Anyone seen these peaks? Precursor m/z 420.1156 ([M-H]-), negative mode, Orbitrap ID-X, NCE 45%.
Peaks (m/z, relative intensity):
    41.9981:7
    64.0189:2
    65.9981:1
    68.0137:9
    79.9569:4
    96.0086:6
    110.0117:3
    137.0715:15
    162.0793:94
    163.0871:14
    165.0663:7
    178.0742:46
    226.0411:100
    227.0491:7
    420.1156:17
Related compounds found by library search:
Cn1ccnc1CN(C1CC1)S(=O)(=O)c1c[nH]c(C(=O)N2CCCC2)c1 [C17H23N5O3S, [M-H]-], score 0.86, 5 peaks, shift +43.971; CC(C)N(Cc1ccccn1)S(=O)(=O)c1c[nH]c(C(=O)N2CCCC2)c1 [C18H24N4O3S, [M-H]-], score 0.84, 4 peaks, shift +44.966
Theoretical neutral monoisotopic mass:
421.1227
Anyone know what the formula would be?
C20H24ClN3O3S
Fragmentation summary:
227.0491 C9H11N2O3S-; 163.0871 C9H11N2O-; 137.0715 C7H9N2O-; 79.9569 O3S-; 68.0137 C3H2NO-; 41.9981 CNO-
Q: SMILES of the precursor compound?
O=C(c1cc(S(=O)(=O)N2CCCC2Cc2ccccc2Cl)c[nH]1)N1CCCC1
